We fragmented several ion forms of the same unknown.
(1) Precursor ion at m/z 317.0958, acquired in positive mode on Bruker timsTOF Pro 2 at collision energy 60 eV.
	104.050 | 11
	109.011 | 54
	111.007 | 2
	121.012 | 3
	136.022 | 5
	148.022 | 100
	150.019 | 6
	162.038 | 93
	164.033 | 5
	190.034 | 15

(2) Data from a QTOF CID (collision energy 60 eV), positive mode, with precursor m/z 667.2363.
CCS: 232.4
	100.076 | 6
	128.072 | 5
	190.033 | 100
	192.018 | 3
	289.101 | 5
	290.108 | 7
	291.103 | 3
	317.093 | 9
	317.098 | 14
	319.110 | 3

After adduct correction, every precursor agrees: 333.1151 from 317.0958 as [M+H-NH3]+; 333.1145 from 667.2363 as [2M+H]+.
{"formula": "C16H19N3O3S", "fragments": "from the [M+H-NH3]+ precursor, 190.034 C10H8NOS+, 162.038 C9H8NS+, 148.022 C8H6NS+, 109.011 C6H5S+, 104.050 C7H6N+", "smiles": "C1(=O)CCC2(C(=O)NCC(C)(C)C(N)=O)Sc3ccccc3N12"}
